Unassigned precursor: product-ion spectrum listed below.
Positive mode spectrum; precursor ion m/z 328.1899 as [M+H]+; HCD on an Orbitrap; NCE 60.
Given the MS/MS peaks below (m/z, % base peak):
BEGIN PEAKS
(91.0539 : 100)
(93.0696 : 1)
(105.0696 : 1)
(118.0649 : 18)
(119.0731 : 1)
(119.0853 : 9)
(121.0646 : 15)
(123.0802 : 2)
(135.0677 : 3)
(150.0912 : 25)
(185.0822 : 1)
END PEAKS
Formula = C20H25NO3
Smiles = CCC(C(=O)NCC(OC)c1ccccc1OC)c1ccccc1
